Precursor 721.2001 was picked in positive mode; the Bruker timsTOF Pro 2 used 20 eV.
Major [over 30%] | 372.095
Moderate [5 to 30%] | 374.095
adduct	[2M+Na]+
formula	C17H17F2N3OS
fragments	372.095 C17H17F2N3NaOS+
rdbe	10
